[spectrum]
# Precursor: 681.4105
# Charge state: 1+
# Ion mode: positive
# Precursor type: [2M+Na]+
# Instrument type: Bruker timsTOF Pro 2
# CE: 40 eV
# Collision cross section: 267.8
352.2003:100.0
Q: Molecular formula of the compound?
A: C19H27N3O2
